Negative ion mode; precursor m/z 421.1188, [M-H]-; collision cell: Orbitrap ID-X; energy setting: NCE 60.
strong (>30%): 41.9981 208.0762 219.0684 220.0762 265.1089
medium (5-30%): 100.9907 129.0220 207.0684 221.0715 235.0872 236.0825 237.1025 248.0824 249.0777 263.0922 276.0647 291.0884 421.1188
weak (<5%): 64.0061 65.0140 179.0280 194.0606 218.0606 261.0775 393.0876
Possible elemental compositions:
C21H19ClN6O2 (+0.7 ppm), C16H24FN2O8P (+1.5 ppm), C15H28F2O7S2 (+3.8 ppm); 111 CHNOPSFCl formulas within 5 ppm
What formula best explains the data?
C21H19ClN6O2
Exercise: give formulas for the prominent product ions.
291.0884 C16H11N4O2-, 265.1089 C15H13N4O-, 221.0715 C14H9N2O-, 219.0684 C13H7N4-, 41.9981 CNO-
Please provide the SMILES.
CCn1cc(Cl)c(C(=O)N2CCc3c(nc4cc(-c5ccccc5)[nH]n4c3=O)C2)n1
